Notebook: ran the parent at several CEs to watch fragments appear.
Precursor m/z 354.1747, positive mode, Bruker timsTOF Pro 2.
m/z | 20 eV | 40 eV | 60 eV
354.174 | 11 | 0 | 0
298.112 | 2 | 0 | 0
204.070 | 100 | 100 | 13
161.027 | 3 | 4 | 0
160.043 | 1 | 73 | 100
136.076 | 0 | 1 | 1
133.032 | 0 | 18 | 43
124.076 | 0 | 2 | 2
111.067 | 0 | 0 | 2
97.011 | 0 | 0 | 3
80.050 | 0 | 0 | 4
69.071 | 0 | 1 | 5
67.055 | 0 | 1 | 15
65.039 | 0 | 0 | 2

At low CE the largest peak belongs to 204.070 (C8H14NO3S+); by high CE, 160.043 (C6H10NO2S+) is largest.
Determine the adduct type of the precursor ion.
[M+H]+
Q: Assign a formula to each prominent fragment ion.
204.070 C8H14NO3S+; 160.043 C6H10NO2S+; 133.032 C5H9O2S+; 67.055 C5H7+
State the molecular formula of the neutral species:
C18H27NO4S
Any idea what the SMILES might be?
CC(C)(C)c1cccc(OCCNC(=O)C2CCS(=O)(=O)CC2)c1
